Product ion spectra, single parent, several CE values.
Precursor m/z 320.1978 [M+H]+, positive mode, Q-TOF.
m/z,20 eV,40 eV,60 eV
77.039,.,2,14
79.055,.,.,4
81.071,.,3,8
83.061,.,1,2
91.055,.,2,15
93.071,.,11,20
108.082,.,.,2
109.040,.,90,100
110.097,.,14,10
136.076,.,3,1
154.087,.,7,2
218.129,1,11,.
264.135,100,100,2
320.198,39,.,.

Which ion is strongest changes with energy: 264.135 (C13H18N3O3+) at the low end, 109.040 (C5H5N2O+) at the high end.
Q: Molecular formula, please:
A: C17H25N3O3
Q: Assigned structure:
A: Cn1nccc1C(=O)N1CC2CCCC2(C(=O)OC(C)(C)C)C1
